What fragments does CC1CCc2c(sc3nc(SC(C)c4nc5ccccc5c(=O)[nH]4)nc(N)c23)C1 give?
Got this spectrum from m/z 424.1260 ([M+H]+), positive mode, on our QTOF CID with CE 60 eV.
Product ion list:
strong (>30%): 173.071 [C10H9N2O+] 191.064 218.075 [C11H12N3S+] 235.036 [C11H11N2S2+] 244.090 252.063 [C11H14N3S2+]
medium (5-30%): 193.079 246.104
